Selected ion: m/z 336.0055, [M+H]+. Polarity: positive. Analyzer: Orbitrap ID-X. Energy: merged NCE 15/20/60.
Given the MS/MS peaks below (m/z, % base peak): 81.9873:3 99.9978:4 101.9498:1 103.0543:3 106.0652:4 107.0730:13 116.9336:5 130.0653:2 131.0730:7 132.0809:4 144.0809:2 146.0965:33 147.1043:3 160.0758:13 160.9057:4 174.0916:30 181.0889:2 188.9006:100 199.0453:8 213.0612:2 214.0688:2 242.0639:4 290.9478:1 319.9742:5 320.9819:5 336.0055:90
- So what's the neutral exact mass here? 334.9979
- Elemental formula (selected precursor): C15H15BrNOS+
- Major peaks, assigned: 320.9819 C14H12BrNOS+; 319.9742 C14H11BrNOS+; 188.9006 C5H2BrOS+; 174.0916 C11H12NO+; 160.0758 C10H10NO+; 146.0965 C10H12N+; 131.0730 C9H9N+; 107.0730 C7H9N+
- Label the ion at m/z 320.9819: C14H12BrNOS+
- Observed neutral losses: CH3 (a methyl radical) to 320.9819
- Deduce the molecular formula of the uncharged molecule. C15H14BrNOS
- Ring/double-bond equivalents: 9
- Anyone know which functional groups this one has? ketone, aniline nitrogen, benzene ring, thiophene, aryl bromide
- Annotation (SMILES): CN(C)c1ccc(C=CC(=O)c2ccc(Br)s2)cc1
